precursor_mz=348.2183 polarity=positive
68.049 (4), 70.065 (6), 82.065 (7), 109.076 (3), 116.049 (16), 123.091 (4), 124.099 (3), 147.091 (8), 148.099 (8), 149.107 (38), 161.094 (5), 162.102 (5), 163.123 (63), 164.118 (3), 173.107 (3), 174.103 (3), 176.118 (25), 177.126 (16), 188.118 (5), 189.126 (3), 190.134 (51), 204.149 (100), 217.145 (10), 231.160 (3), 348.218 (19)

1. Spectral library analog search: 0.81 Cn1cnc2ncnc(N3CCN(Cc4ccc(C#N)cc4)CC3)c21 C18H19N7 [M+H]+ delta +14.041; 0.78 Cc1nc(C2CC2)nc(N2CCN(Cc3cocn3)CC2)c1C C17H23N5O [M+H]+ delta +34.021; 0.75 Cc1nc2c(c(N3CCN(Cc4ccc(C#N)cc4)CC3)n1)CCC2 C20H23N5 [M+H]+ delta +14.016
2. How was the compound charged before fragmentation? [M+H]+
3. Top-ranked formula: C21H25N5
4. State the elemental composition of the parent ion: C21H26N5+
5. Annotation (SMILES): Cc1nc(C2CC2)nc(N2CCN(Cc3ccc(C#N)cc3)CC2)c1C
6. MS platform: Orbitrap ID-X
7. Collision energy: NCE 60
